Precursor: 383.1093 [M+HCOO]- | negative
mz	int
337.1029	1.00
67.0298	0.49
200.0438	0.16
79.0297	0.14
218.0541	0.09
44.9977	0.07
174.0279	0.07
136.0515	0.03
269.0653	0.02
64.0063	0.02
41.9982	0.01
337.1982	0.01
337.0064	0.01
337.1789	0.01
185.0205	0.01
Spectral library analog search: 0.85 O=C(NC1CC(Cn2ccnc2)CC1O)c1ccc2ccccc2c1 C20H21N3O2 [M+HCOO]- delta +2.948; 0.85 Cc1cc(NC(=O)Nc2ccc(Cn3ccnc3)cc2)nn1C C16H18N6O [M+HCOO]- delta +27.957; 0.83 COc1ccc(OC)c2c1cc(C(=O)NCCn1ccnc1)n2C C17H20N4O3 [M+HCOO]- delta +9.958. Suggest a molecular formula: C14H13F3N6O. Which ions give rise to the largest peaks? 337.1029 C14H12F3N6O-; 200.0438 C8H5F3N3-; 136.0515 C6H6N3O-; 79.0297 C4H3N2-; 67.0298 C3H3N2-. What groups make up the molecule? amide, pyridine, pyrazole, trifluoromethyl. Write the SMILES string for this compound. C(Cn1cccn1)NC(=O)c1cnc2c(c1)c(C(F)(F)F)nn2C. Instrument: Orbitrap ID-X, MSn scans merged into one pseudo-MS2. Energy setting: NCE 15/20/40/60 merged.
